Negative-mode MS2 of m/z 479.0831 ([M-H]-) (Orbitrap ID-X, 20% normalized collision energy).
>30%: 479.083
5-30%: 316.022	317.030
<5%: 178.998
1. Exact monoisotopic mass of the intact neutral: 480.0904
2. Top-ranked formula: C21H20O13
3. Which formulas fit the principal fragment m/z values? 317.030 C15H9O8-, 316.022 C15H8O8-
4. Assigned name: myricetin-3-O-hexoside
5. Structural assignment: O=c1c(OC2OC(CO)C(O)C(O)C2O)c(-c2cc(O)c(O)c(O)c2)oc2cc(O)cc(O)c12
6. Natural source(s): Betula pubescens, Betula pendula and others
